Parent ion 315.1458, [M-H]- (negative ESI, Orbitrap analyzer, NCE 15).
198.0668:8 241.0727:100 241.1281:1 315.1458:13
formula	C16H20N4O3
groups	lactam; aniline nitrogen; nitrile; carbamate; benzene ring
smiles	CC1Nc2cc(C#N)ccc2NC(=O)C1NC(=O)OC(C)(C)C
